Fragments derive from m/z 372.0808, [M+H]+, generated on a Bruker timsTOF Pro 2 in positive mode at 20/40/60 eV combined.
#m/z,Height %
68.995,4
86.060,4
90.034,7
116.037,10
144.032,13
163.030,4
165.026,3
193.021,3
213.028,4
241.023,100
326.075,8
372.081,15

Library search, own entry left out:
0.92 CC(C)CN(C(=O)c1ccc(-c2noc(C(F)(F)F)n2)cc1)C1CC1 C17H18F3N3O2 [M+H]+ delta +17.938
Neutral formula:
C15H12F3N3O5
Can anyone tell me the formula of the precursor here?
C15H13F3N3O5+
Functional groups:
carboxylic acid, amide, benzene ring, morpholine, trifluoromethyl
Tentative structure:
O=C(O)C1CN(C(=O)c2ccc(-c3noc(C(F)(F)F)n3)cc2)CCO1
What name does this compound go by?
4-{4-[5-(trifluoromethyl)-1,2,4-oxadiazol-3-yl]benzoyl}morpholine-2-carboxylic acid
